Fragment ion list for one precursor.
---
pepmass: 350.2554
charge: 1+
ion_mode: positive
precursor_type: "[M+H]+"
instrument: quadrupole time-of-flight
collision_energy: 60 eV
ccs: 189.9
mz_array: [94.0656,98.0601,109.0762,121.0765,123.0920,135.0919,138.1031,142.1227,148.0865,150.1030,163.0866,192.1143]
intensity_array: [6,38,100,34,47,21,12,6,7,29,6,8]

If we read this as [M+H]+, the neutral should be 350.2554 - 1.0073 = 349.2481 Da.
Exam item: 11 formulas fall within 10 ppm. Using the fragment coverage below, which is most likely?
C18H31N5O2 +1.0 ppm, 100%
C16H30F3N5 +8.0 ppm, 53%
C13H29F2N9 -9.4 ppm, 54%
No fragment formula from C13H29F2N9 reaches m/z 192.1143, yet C18H31N5O2 explains it as C10H14N3O+.
best_formula=C18H31N5O2 ppm_error=+1.0 rdbe=6
Can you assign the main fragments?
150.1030 C8H12N3+, loss of C10H20N2O2
138.1031 C7H12N3+, loss of C11H20N2O2
135.0919 C8H11N2+, loss of C10H21N3O2
123.0920 C7H11N2+, loss of C11H21N3O2
121.0765 C7H9N2+, loss of C11H23N3O2
109.0762 C6H9N2+, loss of C12H23N3O2
98.0601 C5H8NO+, loss of C13H24N4O
The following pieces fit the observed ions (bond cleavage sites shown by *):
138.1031 *NCC(*)c1cnn(C)c1C
123.0920 *CC(*)c1cnn(C)c1C
121.0765 *CC(*)c1cnn(C)c1C
109.0762 *C(*)c1cnn(C)c1C
Spectrum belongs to (3R,4S)-4-(1,5-dimethyl-1H-pyrazol-4-yl)-N-[2-(2,2-dimethylmorpholin-4-yl)ethyl]pyrrolidine-3-carboxamide (C18H31N5O2); structure given as Cc1c(C2CNCC2C(=O)NCCN2CCOC(C)(C)C2)cnn1C.
